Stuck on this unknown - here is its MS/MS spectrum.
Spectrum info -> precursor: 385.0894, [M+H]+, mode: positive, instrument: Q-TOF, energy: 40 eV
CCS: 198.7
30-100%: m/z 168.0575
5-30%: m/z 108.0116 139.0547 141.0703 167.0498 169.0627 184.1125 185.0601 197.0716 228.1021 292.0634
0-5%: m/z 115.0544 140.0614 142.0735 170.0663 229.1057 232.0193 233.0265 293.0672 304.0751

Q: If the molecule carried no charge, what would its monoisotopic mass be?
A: 384.0814
Q: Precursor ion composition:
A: C16H21N2O5S2+
Q: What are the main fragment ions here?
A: 168.0575 C12H8O+, 167.0498 C12H7O+, 141.0703 C11H9+, 139.0547 C11H7+, 108.0116 C2H6NO2S+
Q: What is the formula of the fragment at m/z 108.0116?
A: C2H6NO2S+
Q: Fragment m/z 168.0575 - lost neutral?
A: C4H13N2O4S2
Q: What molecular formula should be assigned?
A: C16H20N2O5S2
Q: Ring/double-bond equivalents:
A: 8
Q: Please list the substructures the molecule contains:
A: sulfonamide; benzene ring
Q: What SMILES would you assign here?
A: CN(C)S(=O)(=O)c1ccc(Oc2ccc(S(=O)(=O)N(C)C)cc2)cc1
